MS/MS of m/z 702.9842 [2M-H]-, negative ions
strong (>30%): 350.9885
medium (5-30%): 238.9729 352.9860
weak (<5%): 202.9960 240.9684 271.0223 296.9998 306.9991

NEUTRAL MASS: 351.9954
FORMULA: C11H13ClN2O5S2
INSTRUMENT: Bruker timsTOF Pro 2
COLLISION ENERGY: 20/40/60 eV combined
CCS: 233.7
